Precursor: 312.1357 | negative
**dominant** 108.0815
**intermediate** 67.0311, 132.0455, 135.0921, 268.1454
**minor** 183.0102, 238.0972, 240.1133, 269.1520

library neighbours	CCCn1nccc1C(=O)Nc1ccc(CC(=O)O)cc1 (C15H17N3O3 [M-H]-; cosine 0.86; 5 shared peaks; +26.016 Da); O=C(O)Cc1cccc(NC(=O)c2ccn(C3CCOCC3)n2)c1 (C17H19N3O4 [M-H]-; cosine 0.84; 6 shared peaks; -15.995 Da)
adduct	[M-H]-
formula	C17H19N3O3
fragments	268.1454 C16H18N3O-; 135.0921 C8H11N2-; 132.0455 C8H6NO-; 108.0815 C7H10N-; 67.0311 C3H3N2-
smiles	O=C(O)Cc1cccc(NC(=O)c2ccnn2CC2CCC2)c1
instrument	Bruker timsTOF Pro 2
collision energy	40 eV
ccs	178.0
